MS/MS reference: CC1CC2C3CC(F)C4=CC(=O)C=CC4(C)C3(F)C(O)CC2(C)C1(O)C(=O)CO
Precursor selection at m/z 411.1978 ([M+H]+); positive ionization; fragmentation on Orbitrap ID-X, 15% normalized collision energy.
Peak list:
big peaks (over 30%): 253.1219 [C17H17O2+]
mid-size peaks (5 to 30%): 121.0644 [C8H9O+] / 235.1115 / 237.1271 / 273.1285 [C17H18FO2+] / 275.1430 / 277.1587 / 335.1647 [C22H23O3+]
